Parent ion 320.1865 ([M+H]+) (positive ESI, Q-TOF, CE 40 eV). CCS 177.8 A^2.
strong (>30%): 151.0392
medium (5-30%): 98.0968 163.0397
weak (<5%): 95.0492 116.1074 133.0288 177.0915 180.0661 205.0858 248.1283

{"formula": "C18H25NO4", "smiles": "COc1ccc(C(=O)N2CCC(C)(O)CC2)c(OCC2CC2)c1"}
